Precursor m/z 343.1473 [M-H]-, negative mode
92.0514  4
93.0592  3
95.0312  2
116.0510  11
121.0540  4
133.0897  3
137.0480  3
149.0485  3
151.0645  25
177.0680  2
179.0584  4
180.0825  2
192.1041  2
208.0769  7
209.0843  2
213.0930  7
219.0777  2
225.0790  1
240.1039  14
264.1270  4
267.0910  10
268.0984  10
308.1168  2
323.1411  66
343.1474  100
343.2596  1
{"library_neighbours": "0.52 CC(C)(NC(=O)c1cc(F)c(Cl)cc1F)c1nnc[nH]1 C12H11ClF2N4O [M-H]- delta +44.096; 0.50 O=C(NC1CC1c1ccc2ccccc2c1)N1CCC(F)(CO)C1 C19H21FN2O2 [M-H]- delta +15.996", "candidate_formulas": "C14H24F4N2OS (+0.1 ppm), C19H21FN2O3 (+2.8 ppm), C14H22ClFN6O (+5.3 ppm), C17H21ClN6 (+8.6 ppm); 63 CHNOPSFCl formulas within 10 ppm", "formula": "C19H21FN2O3", "groups": "ester; amide; methoxy; benzene ring; aryl fluoride", "smiles": "COC(=O)c1c(C)[nH]c(C(=O)N(Cc2ccccc2F)C2CC2)c1C", "instrument": "Bruker timsTOF Pro 2", "collision_energy": "stepped 20/40/60 eV", "ccs": "184.7"}
